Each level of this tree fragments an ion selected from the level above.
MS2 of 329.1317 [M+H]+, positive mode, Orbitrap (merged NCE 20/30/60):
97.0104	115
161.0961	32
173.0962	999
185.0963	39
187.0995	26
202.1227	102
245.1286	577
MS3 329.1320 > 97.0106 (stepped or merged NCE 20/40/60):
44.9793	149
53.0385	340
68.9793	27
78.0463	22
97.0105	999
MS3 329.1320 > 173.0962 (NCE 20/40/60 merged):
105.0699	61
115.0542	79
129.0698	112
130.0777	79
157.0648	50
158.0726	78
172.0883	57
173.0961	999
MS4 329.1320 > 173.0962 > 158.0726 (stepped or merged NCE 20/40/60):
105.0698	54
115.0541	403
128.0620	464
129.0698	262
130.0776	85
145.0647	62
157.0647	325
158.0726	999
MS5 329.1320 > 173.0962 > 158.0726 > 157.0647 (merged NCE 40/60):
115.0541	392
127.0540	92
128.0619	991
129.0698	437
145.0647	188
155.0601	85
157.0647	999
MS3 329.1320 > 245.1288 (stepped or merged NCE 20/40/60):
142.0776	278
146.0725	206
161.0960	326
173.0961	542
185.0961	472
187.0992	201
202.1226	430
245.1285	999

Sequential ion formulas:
C18H21N2O2S+ -(C13H16N2O2)-> C5H5S+
C18H21N2O2S+ -(C6H8N2OS)-> C12H13O+ -(CH3)-> C11H10O+ -(H)-> C11H9O+
C18H21N2O2S+ -(C4H4S)-> C14H17N2O2+
{"formula": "C18H20N2O2S", "smiles": "Cc1cc2c(cc1C)C1CC(C)(O2)N(Cc2cccs2)C(=O)N1"}
